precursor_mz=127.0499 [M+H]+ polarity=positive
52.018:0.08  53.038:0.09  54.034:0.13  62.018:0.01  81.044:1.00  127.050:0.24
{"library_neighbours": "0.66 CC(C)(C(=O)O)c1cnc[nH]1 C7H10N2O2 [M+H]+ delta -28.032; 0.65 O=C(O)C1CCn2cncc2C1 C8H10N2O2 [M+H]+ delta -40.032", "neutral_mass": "126.0429", "candidate_formulas": "C5H6N2O2 (-2.4 ppm)", "formula": "C5H6N2O2", "name": "2-(1H-Pyrazol-1-Yl)Acetic Acid", "smiles": "O=C(O)Cn1cccn1", "instrument": "Orbitrap ID-X", "collision_energy": "merged NCE 20/30/60"}
